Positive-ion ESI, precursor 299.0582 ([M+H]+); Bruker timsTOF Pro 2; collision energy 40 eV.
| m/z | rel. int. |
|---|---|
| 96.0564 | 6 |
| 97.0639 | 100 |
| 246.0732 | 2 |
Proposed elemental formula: C12H9F3N4S
Give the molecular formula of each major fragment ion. 97.0639 C4H7N3+, 96.0564 C4H6N3+
For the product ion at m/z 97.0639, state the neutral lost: C8H3F3NS
Please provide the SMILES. Cn1cnnc1CSc1ccc(C#N)c(C(F)(F)F)c1
